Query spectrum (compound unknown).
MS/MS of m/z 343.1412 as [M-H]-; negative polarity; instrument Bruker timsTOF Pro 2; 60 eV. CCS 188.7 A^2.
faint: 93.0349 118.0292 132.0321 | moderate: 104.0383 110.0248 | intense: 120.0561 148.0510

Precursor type [M-H]-; M(neutral) = 343.1412 + 1.0073 = 344.1485 Da.
The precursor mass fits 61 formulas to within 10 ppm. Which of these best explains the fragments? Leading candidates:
C17H20N4O4 +0.1 ppm, 100%
C10H20N10O2S -1.9 ppm, 100%
C12H21ClN8O2 +2.5 ppm, 100%
Fragment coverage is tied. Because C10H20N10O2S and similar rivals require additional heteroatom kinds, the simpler C17H20N4O4 is chosen (+0.1 ppm; RDBE 10).
Subformula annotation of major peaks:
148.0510 C7H6N3O-, loss of C10H13NO3
120.0561 C6H6N3-, loss of C11H13NO4
110.0248 C5H4NO2-, loss of C12H15N3O2
104.0383 C6H4N2-, loss of C11H15N2O4
93.0349 C6H5O-, loss of C11H14N4O3
Substructures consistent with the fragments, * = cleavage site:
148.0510 *Nc1cc(-c2ccco2)nn1*
120.0561 *Nc1cc(*)nn1C(C)C
110.0248 *C1CC(=O)NC(=O)C1
Answer: C17H20N4O4, CC(C)n1nc(-c2ccco2)cc1NC(=O)CC1CC(=O)NC(=O)C1
